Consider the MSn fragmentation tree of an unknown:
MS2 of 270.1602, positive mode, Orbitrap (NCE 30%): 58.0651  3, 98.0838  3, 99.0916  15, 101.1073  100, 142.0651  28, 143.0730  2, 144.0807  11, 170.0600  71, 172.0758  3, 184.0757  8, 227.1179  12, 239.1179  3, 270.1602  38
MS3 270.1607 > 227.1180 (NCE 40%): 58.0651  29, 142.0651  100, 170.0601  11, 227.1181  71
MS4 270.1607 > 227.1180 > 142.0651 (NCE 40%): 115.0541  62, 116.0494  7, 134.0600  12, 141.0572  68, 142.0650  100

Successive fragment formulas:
C16H20N3O+ -(C2H5N)-> C14H15N2O+ -(C4H7NO)-> C10H8N+
ADDUCT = [M+H]+
FORMULA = C16H19N3O
SMILES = CN1CCN(C(=O)Cc2cccc3ncccc23)CC1
